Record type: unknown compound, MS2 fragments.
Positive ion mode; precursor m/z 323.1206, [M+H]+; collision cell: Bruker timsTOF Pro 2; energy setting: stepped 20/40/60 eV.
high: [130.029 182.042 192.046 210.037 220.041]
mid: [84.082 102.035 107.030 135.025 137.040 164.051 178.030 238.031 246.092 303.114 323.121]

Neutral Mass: 322.1129
Formula: C16H16F2N2O3
Groups: amide; imide; benzene ring
Smiles: O=C(CN1C(=O)c2ccccc2C(F)(F)C1=O)NCC1CCC1
